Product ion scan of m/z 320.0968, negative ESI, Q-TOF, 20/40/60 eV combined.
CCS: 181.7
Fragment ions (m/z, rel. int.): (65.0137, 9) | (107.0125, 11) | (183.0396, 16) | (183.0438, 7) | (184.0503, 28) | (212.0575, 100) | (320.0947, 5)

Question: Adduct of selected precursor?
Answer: [M-H]-
Question: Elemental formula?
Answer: C14H13F2N5O2
Question: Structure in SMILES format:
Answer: CC(O)(Cn1cnc2c(nnn2-c2ccccc2)c1=O)C(F)F
